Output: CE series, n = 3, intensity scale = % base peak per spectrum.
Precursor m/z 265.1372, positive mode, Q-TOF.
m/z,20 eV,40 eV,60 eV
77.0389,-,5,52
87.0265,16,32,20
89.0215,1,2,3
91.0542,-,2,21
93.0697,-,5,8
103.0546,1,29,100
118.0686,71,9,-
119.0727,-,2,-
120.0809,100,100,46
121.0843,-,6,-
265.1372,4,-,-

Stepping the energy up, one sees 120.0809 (C8H10N+) lose its lead to 103.0546 (C8H7+).
1. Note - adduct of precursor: [M+H]+
2. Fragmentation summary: 120.0809 C8H10N+, 118.0686 C5H12NS+, 103.0546 C8H7+, 91.0542 C7H7+, 87.0265 C4H7S+, 77.0389 C6H5+
3. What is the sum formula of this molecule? C14H20N2OS
4. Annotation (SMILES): CN(C(=O)C(N)Cc1ccccc1)C1CCSC1
